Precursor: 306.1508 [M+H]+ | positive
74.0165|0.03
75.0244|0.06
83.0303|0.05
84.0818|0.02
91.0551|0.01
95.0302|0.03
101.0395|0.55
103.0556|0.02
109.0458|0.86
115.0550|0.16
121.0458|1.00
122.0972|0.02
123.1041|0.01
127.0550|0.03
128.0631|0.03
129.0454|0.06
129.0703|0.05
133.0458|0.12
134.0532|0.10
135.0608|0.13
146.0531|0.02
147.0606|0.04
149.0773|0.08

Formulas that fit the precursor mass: C8H22F2N5O3P (+2.3 ppm), C17H20FNO3 (+2.6 ppm), C15H17F2N5 (-5.5 ppm), C12H20F5NO2 (+6.9 ppm), C14H24FNO3S (-8.4 ppm); 26 CHNOPSFCl formulas within 10 ppm
Formula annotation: C17H20FNO3
Determine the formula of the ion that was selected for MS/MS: C17H21FNO3+
Do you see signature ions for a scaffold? 109.0458 = fluorobenzyl
Ring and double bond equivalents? 8
Compound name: 1-[1-(4-fluorophenyl)cyclobutanecarbonyl]-3-methylpyrrolidine-3-carboxylic acid
Predicted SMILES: CC1(C(=O)O)CCN(C(=O)C2(c3ccc(F)cc3)CCC2)C1
Which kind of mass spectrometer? Bruker timsTOF Pro 2
Which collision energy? 60 eV
CCS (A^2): 168.4
